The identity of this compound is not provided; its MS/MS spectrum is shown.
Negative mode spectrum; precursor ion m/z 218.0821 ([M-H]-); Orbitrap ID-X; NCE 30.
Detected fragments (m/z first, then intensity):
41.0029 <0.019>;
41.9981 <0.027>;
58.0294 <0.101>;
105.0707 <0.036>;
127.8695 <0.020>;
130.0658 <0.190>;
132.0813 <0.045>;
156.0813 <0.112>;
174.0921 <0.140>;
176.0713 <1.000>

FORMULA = C12H13NO3
SMILES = CC(=O)N1Cc2ccccc2CC1C(=O)O
